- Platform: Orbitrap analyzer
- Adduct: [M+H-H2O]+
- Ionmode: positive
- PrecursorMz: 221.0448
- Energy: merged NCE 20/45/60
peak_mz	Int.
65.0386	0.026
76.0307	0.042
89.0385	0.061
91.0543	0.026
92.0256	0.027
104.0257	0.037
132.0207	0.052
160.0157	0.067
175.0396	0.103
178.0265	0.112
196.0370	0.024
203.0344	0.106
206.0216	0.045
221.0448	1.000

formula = C11H10O6
smiles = COc1cc2c(c(O)c1C(=O)O)C(=O)OCC2
